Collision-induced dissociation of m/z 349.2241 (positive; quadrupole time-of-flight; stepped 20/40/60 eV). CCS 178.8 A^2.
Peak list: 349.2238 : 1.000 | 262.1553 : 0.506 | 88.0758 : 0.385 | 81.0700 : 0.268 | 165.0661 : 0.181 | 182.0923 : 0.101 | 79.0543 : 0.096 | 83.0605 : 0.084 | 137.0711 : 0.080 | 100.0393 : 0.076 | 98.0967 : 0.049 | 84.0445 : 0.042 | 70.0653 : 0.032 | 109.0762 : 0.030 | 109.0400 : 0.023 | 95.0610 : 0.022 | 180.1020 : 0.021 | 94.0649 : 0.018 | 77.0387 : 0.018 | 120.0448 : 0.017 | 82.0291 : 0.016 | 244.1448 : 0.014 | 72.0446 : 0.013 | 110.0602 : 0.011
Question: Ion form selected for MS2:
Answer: [M+H]+
Question: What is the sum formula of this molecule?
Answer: C18H28N4O3
Question: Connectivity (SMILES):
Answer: O=C(CCc1nc(C2CC2)no1)NCC1(N2CCOCC2)CCCC1
Question: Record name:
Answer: 3-(3-cyclopropyl-1,2,4-oxadiazol-5-yl)-N-{[1-(morpholin-4-yl)cyclopentyl]methyl}propanamide
